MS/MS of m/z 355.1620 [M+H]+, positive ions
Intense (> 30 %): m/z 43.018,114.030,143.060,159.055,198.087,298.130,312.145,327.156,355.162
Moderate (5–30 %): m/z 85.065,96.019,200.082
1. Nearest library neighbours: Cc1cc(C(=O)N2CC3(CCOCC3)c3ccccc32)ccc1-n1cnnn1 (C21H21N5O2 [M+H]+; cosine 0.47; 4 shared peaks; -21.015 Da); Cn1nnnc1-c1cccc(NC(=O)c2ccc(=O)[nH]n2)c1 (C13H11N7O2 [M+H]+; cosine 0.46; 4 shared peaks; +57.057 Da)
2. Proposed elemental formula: C16H18N8O2
3. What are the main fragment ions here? 96.019 C3H2N3O+, 85.065 C5H9O+, 43.018 C2H3O+
4. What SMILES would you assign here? Cn1nnnc1-c1cccc(NC(=O)c2cn(CC3(C)COC3)nn2)c1
5. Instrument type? Orbitrap ID-X, MSn scans merged into one pseudo-MS2
6. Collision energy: merged NCE 20/30/40/60
